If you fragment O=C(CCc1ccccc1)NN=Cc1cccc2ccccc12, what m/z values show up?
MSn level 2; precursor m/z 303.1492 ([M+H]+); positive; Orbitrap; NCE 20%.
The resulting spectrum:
105.070 11
133.065 5
150.091 5
154.065 42
171.092 31
175.087 9
303.149 100
